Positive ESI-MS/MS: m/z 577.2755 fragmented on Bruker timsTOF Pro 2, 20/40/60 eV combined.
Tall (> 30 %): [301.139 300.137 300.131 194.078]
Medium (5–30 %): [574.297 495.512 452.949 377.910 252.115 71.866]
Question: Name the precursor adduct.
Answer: [2M+Na]+
Question: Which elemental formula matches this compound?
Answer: C14H19N3O3
Question: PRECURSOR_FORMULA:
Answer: C28H38N6NaO6+
